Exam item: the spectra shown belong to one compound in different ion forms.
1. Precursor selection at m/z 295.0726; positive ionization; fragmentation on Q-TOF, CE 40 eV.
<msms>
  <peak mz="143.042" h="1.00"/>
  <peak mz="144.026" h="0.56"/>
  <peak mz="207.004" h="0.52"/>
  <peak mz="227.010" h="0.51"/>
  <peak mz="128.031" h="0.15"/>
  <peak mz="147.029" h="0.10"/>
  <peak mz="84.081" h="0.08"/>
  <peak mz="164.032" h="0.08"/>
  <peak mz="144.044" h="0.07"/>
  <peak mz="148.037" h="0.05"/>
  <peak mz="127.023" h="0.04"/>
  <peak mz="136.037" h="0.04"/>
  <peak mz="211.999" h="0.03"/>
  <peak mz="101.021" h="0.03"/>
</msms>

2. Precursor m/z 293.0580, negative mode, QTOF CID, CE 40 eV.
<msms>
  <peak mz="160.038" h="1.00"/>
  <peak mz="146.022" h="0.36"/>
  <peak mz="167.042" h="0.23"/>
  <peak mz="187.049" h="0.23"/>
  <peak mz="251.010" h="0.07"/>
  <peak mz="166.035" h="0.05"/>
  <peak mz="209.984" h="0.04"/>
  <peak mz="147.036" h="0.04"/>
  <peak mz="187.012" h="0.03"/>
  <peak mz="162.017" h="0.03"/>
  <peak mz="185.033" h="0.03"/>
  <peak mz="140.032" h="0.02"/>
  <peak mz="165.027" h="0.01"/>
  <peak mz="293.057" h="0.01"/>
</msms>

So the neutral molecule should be 294.0653 from 295.0726 as [M+H]+; 294.0653 from 293.0580 as [M-H]-.
1. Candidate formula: C11H13F3N2O2S
2. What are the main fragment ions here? from the [M-H]- precursor, 251.010 C8H6F3N2O2S-; 209.984 C6H3F3NO2S-; 146.022 C6H3F3N-
3. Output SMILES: CC1CC(NS(=O)(=O)c2ccc(C(F)(F)F)nc2)C1
